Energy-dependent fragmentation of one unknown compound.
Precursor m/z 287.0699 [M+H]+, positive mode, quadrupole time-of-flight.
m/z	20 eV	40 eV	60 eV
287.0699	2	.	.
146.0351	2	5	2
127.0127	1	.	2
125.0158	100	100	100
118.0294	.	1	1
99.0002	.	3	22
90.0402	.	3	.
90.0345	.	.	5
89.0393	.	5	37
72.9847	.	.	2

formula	C14H11ClN4O
smiles	C(NC(=O)c1cccc2nn[nH]c12)c1ccc(Cl)cc1
